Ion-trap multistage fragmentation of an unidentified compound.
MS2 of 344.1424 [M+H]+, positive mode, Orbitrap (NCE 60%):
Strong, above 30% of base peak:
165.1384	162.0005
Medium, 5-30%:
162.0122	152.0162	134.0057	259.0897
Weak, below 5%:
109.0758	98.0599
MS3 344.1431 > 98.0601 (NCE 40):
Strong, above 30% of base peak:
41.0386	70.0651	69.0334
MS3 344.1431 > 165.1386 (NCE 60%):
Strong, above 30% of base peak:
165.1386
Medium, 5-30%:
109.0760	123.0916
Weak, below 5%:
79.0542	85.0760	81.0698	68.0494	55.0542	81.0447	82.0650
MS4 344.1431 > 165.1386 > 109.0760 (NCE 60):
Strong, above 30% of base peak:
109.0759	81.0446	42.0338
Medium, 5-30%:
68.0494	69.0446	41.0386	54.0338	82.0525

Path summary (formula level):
C18H22N3O2S+ -(C13H14N2OS)-> C5H8NO+
C18H22N3O2S+ -(C8H5NO2S)-> C10H17N2+ -(C4H8)-> C6H9N2+
1. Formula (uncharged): C18H21N3O2S
2. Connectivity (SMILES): N1(C(=O)c2ccc3scnc3c2)CCCCC1CN1CCCC1=O
